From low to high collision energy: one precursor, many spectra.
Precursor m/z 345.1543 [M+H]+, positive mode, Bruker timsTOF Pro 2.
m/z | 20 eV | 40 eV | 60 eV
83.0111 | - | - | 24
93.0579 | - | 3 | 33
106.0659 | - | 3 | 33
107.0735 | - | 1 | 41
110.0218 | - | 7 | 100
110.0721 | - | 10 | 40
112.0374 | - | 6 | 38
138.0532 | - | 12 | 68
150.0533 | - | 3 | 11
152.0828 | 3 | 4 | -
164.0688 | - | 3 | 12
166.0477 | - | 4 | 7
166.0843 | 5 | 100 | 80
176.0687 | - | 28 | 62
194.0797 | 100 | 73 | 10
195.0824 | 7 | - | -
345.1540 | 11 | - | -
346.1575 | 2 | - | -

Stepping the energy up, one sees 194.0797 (C8H11F3NO+) lose its lead to 110.0218 (C3H3F3N+).
- Label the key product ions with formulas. 194.0797 C8H11F3NO+; 176.0687 C8H9F3N+; 166.0843 C7H11F3N+; 164.0688 C7H9F3N+; 150.0533 C6H7F3N+; 138.0532 C5H7F3N+; 112.0374 C3H5F3N+; 110.0218 C3H3F3N+
- Empirical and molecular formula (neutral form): C15H19F3N4O2
- Structure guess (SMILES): CC(=O)Nc1cccnc1NC(=O)C1CCN(CC(F)(F)F)CC1
